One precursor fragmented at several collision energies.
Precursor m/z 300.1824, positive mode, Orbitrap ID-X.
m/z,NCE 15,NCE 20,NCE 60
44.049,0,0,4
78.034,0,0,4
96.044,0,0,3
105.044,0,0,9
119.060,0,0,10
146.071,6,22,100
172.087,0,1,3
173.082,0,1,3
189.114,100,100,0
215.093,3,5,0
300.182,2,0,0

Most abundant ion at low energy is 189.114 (C10H13N4+); at high energy it is 146.071 (C8H8N3+).
{"adduct": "[M+H]+", "formula": "C16H21N5O", "smiles": "N#Cc1cccnc1N1CCN(C(=O)NCC2CCC2)CC1"}
